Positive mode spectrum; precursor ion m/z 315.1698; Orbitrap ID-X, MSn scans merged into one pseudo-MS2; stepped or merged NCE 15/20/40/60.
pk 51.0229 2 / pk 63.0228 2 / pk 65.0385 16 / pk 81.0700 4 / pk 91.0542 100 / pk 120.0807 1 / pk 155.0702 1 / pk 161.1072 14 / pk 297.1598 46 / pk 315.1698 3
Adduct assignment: [M+H]+
Exact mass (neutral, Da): 314.1630
Formula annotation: C18H22N2O3
Formula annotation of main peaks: 297.1598 C18H21N2O2+; 91.0542 C7H7+; 65.0385 C5H5+
Which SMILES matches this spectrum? N#CCCN(Cc1ccccc1)C(=O)C1CCCCC1C(=O)O
